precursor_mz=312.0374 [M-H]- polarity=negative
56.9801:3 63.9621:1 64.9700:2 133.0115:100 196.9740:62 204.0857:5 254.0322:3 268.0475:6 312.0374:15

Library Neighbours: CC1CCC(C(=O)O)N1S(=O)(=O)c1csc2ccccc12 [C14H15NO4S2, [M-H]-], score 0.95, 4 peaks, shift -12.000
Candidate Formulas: C11H9F2N5O2S (+0.6 ppm), C13H15NO4S2 (+1.4 ppm), C14H11N5S2 (-2.9 ppm); 33 CHNOPSFCl formulas within 5 ppm
Formula: C13H15NO4S2
Precursor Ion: C13H14NO4S2-
Neutral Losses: CO2 (carbon dioxide) to 268.0475
Smiles: CCCN(CC(=O)O)S(=O)(=O)c1csc2ccccc12
Instrument: Orbitrap ID-X
Collision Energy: merged NCE 20/30/60
